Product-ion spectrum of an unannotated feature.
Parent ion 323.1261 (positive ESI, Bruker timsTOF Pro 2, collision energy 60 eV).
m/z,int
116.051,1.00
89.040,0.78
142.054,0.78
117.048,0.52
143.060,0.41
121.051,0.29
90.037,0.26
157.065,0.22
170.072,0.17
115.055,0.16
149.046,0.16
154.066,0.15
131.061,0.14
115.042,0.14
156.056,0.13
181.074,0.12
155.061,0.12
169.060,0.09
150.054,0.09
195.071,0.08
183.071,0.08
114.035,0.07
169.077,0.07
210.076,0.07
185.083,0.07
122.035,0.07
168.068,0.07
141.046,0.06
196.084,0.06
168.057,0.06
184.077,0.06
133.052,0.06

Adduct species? [M+H]+
What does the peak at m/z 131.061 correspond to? C8H7N2+
Molecular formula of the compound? C16H14N6O2
Functional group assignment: methoxy, benzene ring, pyrazole, pyrimidine
Putative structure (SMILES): O(C)Cc1cc(Oc2ccc(-n3cccn3)cc2)n2ncnc2n1
